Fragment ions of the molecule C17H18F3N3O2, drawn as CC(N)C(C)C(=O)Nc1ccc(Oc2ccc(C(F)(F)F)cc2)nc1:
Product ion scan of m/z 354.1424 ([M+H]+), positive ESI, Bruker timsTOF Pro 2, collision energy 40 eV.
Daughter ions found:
ProductMz,Abund
255.074,100
311.101,73
281.054,40
266.079,22
293.090,20
105.058,20
240.064,14
133.053,13
149.071,11
93.045,10
253.059,8
294.085,7
235.068,7
121.076,5
94.052,5
131.061,5
239.055,4
119.025,4
226.048,3
261.048,3
